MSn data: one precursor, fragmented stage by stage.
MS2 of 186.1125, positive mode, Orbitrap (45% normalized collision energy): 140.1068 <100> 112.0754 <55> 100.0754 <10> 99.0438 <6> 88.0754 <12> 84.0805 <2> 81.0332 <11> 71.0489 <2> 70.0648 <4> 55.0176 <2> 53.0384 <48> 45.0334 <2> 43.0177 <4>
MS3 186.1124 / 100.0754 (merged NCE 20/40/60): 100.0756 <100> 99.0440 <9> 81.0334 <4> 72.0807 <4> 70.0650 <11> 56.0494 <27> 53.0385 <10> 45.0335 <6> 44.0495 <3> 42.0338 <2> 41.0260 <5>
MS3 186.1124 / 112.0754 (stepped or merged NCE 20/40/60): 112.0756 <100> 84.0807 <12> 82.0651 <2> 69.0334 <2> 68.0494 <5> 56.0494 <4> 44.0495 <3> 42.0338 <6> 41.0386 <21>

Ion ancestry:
C9H16NO3+, minus C4H6O2 gives C5H10NO+
C9H16NO3+, minus C3H6O2 gives C6H10NO+
adduct: [M+H]+
formula: C9H15NO3
smiles: C1CCC1(C(=O)O)N1CCOCC1
name: 1-(morpholin-4-yl)cyclobutane-1-carboxylic acid
